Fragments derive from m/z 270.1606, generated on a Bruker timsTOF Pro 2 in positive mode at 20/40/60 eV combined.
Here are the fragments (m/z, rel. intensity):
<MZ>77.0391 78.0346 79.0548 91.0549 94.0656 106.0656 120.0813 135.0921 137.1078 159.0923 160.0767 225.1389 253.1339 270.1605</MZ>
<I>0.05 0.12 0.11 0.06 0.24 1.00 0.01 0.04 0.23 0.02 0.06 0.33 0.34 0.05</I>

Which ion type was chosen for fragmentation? [M+H]+. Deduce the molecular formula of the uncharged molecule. C16H19N3O. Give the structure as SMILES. CN(CCc1ccccn1)C(=O)C(N)c1ccccc1.
